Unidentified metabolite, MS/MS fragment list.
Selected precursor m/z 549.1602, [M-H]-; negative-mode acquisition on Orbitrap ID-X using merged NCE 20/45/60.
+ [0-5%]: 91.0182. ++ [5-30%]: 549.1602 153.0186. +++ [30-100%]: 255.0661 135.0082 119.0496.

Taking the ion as [M-H]-, the neutral mass is 549.1602 + 1.0073 = 550.1675 Da.
Candidates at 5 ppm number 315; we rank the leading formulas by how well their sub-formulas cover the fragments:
C21H30F4O12 +0.2 ppm, 100%
C23H22N10O7 +0.3 ppm, 100%
C32H32Cl2O4 -0.5 ppm, 100%
C26H30O13 -2.1 ppm, 100%
Candidate C26H30O13 preferred (-2.1 ppm, RDBE 12); candidates such as C21H30F4O12 achieve the same coverage only with more heteroatom kinds.
Breaking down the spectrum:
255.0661 C15H11O4-, loss of C11H18O9
153.0186 C7H5O4-, loss of C19H24O9
135.0082 C7H3O3-, loss of C19H26O10
119.0496 C8H7O-, loss of C18H22O12
91.0182 C6H3O-, loss of C20H26O12
Putative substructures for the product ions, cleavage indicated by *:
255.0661 *Oc1ccc(C2CC(=O)c3ccc(O)cc3O2)cc1
135.0082 *Oc1cc(O)ccc1C(*)=O
Compound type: Phenylpropanoids and polyketides > Flavonoids
source_family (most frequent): Fabaceae
Compound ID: Liquiritin apioside; molecular formula C26H30O13; SMILES c1(O)ccc2c(c1)OC(c1ccc(OC3OC(CO)C(O)C(O)C3OC3OCC(O)(CO)C3O)cc1)CC2=O
